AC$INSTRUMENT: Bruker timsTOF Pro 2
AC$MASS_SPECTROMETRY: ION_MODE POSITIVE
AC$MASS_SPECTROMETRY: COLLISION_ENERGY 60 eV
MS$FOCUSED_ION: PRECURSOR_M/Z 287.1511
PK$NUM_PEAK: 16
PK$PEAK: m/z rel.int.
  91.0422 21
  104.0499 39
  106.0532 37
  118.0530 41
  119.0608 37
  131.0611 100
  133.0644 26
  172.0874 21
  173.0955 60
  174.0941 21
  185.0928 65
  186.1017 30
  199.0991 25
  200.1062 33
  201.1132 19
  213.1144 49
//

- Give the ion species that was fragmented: [M+H]+
- Formula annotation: C15H18N4O2
- Candidate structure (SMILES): CCOC(=O)CNc1ccc(-c2nc(C3CC3)n[nH]2)cc1
